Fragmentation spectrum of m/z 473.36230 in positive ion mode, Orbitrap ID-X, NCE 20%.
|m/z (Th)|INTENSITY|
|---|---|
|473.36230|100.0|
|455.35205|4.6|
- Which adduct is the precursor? [M+H]+
- Elemental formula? C30H48O4
- Ontology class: Cucurbitacins
- In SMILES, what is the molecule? C1CC(C(C)C(O)C=CC(C)(C)O)C2(C)CCC3(C)C4CCC(O)C(C)(C)C4=CC(=O)C3C12C
